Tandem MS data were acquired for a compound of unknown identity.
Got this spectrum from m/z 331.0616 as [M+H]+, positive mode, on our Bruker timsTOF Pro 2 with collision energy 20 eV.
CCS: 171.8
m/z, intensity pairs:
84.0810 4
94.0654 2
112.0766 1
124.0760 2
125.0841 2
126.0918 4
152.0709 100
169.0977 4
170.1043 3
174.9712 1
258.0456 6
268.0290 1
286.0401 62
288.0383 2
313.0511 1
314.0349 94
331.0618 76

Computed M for [M+H]+: 331.0616 - 1.0073 = 330.0543
Formula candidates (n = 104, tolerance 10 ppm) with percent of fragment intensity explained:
C9H13ClF2N4O5 +0.2 ppm, 98%
C8H13F2N4O6P +0.7 ppm, 98%
C10H11FN6O4S -1.0 ppm, 98%
C14H16Cl2N2O3 +1.6 ppm, 98%
Equal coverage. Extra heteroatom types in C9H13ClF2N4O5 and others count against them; C14H16Cl2N2O3 stands (+1.6 ppm, RDBE 7).
With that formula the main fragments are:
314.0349 C14H14Cl2NO3+, loss of ammonia (H3N)
286.0401 C13H14Cl2NO2+, loss of formamide (or NH3 + CO) (CH3NO)
258.0456 C12H14Cl2NO+, loss of C2H3NO2
169.0977 C8H13N2O2+, loss of C6H4Cl2O
152.0709 C8H10NO2+, loss of C6H7Cl2NO
The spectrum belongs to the C14H16Cl2N2O3 compound NC(=O)C1CCCN(C(=O)COc2ccc(Cl)cc2Cl)C1.
